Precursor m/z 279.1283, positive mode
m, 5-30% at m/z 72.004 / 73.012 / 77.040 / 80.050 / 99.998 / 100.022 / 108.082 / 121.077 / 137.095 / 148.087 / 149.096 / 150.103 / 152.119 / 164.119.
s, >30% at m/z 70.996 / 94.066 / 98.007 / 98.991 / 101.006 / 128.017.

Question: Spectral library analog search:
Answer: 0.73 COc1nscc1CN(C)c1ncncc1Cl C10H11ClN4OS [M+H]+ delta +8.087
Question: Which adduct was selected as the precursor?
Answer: [M+H]+
Question: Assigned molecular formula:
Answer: C13H18N4OS
Question: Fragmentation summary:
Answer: 164.119 C9H14N3+, 152.119 C8H14N3+, 148.087 C8H10N3+, 128.017 C5H6NOS+, 121.077 C7H9N2+, 100.022 C4H6NS+, 98.991 C4H3OS+, 98.007 C4H4NS+
Question: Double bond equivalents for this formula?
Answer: 7
Question: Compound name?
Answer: 4-ethyl-N-[(3-methoxy-1,2-thiazol-4-yl)methyl]-N,6-dimethylpyrimidin-2-amine
Question: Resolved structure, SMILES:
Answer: CCc1cc(C)nc(N(C)Cc2csnc2OC)n1
Question: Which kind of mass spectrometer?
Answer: Bruker timsTOF Pro 2
Question: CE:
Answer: 60 eV
